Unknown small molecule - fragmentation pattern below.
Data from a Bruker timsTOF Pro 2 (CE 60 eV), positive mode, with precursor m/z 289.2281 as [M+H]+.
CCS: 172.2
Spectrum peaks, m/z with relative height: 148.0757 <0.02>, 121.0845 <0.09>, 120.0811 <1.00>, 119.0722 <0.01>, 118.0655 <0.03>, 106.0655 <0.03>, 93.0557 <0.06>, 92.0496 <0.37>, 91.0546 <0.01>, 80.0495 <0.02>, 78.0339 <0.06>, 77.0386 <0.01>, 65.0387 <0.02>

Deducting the [M+H]+ adduct from the precursor gives 289.2281 - 1.0073 = 288.2208 Da.
Got 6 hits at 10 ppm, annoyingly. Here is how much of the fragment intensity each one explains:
C18H28N2O +2.3 ppm, 90%
C16H33O2P -3.4 ppm, 0%
C17H33ClO -4.1 ppm, 0%
C11H25FN8 +7.6 ppm, 2%
Fragment-based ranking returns C18H28N2O; error = +2.3 ppm, RDBE = 6.
The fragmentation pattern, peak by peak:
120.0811 C8H10N+, loss of C10H19NO
118.0655 C8H8N+, loss of C10H21NO
92.0496 C6H6N+, loss of C12H23NO
78.0339 C5H4N+, loss of C13H25NO
Substructures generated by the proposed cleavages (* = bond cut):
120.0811 *CCCc1ccccn1
118.0655 *CCCc1ccccn1
92.0496 *Cc1ccccn1
78.0339 *c1ccccn1
Best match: CCC(C)(C)C1CCCN1C(=O)CCCc1ccccn1 [C18H28N2O]
